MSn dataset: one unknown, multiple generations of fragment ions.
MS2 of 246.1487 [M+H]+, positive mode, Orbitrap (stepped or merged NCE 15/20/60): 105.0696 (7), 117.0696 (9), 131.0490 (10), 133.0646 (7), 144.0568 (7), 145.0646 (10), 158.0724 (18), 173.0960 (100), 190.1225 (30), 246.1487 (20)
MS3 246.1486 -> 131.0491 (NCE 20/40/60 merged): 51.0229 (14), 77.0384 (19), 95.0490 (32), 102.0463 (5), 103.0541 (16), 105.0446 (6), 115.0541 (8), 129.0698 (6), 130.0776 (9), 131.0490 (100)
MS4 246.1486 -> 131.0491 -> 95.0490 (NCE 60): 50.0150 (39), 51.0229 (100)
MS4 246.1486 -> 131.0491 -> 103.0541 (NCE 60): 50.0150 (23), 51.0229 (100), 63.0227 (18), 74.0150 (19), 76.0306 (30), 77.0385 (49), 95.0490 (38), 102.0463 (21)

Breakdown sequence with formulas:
C15H20NO2+ -(C6H13NO)-> C9H7O+ -(C3)-> C6H7O+
C15H20NO2+ -(C6H13NO)-> C9H7O+ -(CO)-> C8H7+
formula: C15H19NO2
name: Tasimelteon
smiles: CCC(=O)NCC1CC1c1cccc2c1CCO2
